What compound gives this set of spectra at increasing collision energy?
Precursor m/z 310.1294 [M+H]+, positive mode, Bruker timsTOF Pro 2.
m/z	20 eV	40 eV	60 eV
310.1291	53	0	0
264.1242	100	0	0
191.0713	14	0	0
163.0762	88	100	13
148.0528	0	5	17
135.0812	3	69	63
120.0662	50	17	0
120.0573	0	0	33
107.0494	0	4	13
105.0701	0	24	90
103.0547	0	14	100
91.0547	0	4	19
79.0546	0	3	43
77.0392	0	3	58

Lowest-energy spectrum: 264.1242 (C14H18NO4+) on top. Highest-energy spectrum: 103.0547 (C8H7+) on top.
What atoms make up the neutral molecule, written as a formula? C15H19NO6. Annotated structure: COc1ccc2c(c1)CC(C(=O)NCC(C)(O)C(=O)O)CO2.
